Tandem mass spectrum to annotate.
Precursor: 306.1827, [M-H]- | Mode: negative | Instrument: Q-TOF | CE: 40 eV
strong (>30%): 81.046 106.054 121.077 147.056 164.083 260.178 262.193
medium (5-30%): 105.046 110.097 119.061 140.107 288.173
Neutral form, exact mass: 307.1896
What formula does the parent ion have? C16H24N3O3-
Fragment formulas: 262.193 C15H24N3O-; 260.178 C15H22N3O-; 164.083 C8H10N3O-; 147.056 C8H7N2O-; 121.077 C7H9N2-; 119.061 C7H7N2-; 106.054 C6H6N2-; 81.046 C4H5N2-
So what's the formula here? C16H25N3O3
Canonical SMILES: CC(C)CC(CNC(=O)C1CC1c1cncn1C)CC(=O)O
